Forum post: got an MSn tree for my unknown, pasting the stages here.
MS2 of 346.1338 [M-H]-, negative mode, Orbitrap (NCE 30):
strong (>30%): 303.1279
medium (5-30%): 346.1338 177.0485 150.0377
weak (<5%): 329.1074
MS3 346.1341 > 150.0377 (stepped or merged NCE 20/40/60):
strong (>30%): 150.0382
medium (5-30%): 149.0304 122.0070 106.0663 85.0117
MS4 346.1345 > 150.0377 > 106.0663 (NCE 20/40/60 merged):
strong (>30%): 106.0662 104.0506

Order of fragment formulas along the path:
C16H20N5O2S- -(C8H12N4O2)-> C8H8NS- -(CS)-> C7H8N-
What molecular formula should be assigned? C16H21N5O2S
Which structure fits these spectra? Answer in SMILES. N#Cc1c(NC(=O)CN2CCC(NC(N)=O)C2)sc2c1CCCC2
